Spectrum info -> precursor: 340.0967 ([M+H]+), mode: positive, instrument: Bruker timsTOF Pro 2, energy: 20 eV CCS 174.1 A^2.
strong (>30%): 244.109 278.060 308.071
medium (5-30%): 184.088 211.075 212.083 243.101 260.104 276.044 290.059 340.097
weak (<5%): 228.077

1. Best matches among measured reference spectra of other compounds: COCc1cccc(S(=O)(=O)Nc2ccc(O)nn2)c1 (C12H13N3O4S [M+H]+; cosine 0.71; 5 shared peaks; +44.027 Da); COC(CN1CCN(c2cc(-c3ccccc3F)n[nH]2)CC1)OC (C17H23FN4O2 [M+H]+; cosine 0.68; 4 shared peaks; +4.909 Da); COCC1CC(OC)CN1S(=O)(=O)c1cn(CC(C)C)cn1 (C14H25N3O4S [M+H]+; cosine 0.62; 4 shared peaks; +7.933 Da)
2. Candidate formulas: C14H17N3O5S (+1.6 ppm), C10H17N3O10 (-5.8 ppm), C18H9N7O (+7.6 ppm), C10H18F5N3S2 (+9.4 ppm); 86 CHNOPSFCl formulas within 10 ppm
3. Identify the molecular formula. C14H17N3O5S
4. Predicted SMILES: O(C)Cc1cccc(S(=O)(=O)Nc2cc(C(=O)OC)nn2C)c1
